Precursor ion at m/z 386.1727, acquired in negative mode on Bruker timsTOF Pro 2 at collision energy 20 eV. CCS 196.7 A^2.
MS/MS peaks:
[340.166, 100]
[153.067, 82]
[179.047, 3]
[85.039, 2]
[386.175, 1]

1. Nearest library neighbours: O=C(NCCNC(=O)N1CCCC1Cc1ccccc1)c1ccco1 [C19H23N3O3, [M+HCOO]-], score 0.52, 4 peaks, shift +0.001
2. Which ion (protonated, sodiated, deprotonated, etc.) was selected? [M+HCOO]-
3. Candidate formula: C19H23N3O3
4. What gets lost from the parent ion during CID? CH2O2 (formic acid from the adduct) to 340.166
5. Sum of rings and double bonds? 10
6. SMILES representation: O=C(NCCNC(=O)c1ccco1)NC(c1ccccc1)C1CCC1
